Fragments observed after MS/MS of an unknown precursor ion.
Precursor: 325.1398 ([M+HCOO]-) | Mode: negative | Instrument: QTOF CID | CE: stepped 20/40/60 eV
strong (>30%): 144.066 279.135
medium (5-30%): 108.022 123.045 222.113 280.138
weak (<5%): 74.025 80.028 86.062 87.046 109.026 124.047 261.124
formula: C14H20N2O4
smiles: COc1cccc(OCC(=O)NCC(C)(C)C(N)=O)c1
name: 3-[2-(3-methoxyphenoxy)acetamido]-2,2-dimethylpropanamide
